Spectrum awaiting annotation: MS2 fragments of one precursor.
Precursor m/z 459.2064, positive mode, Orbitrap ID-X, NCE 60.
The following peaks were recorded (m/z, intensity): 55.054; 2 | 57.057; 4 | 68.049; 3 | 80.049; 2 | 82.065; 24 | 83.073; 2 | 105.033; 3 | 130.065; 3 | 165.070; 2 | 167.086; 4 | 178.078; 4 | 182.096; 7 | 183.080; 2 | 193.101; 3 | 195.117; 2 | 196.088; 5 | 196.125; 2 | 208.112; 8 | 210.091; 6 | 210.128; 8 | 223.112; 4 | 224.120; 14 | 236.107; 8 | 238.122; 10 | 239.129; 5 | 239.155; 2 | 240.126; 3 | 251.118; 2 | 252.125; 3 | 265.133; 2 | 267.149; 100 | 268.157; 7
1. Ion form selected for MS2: [M+H]+
2. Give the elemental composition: C23H30N4O4S
3. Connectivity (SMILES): C1CN(S(=O)(=O)c2cc(-c3nn(C)c(=O)c4c3CCCC4)ccc2CC)CCC1C(N)=O
